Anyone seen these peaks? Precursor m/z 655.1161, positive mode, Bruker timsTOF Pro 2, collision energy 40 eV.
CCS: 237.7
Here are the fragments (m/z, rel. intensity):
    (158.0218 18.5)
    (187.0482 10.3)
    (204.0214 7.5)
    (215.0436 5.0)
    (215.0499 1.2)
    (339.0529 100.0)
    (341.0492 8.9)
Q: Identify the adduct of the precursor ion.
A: [2M+Na]+
Q: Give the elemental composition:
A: C14H12N4O3S
